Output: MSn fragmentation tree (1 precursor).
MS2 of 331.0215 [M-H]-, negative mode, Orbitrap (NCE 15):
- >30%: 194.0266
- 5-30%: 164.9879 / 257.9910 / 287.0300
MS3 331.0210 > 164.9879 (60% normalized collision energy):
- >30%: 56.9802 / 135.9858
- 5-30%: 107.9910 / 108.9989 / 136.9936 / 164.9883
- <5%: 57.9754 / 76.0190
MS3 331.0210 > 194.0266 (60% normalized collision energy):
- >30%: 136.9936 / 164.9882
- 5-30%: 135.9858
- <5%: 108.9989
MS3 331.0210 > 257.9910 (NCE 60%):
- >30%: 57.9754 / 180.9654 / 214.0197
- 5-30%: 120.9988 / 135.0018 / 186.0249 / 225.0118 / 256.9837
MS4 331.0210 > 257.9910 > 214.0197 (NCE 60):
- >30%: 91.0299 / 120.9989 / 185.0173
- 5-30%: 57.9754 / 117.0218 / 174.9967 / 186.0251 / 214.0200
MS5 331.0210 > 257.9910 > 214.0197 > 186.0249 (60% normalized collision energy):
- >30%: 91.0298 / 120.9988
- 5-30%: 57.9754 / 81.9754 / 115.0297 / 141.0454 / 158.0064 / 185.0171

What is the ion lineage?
C15H11N2O3S2- -(C3H5O2)-> C12H6N2OS2- -(CS)-> C11H6N2OS- -(CO)-> C10H6N2S-
What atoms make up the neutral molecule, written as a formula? C15H12N2O3S2
Candidate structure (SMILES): S(c1nc2ccc(OCC)cc2s1)c1ncccc1C(=O)O
